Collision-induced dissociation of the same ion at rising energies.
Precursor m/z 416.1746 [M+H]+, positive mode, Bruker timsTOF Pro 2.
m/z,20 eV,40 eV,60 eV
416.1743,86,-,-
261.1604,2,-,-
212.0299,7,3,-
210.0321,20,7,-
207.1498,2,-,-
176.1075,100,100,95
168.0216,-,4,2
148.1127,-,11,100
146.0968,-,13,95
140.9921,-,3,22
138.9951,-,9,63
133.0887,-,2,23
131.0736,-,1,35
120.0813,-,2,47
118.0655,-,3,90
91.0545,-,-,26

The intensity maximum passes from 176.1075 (C11H14NO+) at low energy to 148.1127 (C10H14N+) at high energy.
Fragments	210.0321 C10H9ClNO2+, 176.1075 C11H14NO+, 148.1127 C10H14N+, 146.0968 C10H12N+, 138.9951 C7H4ClO+, 133.0887 C9H11N+, 131.0736 C9H9N+, 120.0813 C8H10N+
Formula	C22H26ClN3O3
Smiles	C(CC(=O)N(C)Cc1ccccc1N1CCOCC1)NC(=O)c1ccc(Cl)cc1
